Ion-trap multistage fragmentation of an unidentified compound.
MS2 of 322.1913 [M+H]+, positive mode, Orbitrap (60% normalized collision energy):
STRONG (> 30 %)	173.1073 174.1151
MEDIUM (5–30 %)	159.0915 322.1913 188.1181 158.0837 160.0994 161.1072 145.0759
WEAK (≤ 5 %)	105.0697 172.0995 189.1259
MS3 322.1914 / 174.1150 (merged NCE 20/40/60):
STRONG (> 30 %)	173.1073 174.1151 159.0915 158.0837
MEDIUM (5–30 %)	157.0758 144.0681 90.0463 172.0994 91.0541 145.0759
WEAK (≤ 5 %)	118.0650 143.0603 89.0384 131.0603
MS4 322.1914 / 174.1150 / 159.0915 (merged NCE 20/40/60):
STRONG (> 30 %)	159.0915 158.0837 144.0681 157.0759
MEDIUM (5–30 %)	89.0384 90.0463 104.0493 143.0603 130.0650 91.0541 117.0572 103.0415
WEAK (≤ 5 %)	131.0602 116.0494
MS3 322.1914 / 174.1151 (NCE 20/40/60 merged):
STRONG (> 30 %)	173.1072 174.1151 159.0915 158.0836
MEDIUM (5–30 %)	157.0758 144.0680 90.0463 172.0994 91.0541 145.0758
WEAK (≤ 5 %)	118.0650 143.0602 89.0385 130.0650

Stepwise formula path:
C20H24N3O+, minus C9H10NO gives C11H14N2+, minus CH3 gives C10H11N2+
Formula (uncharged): C20H23N3O. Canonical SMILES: CCc1nc2cc(CNC(=O)Cc3ccccc3C)ccc2n1C. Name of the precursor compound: N-[(2-ETHYL-1-METHYL-1H-1,3-BENZODIAZOL-5-YL)METHYL]-2-(2-METHYLPHENYL)ACETAMIDE.
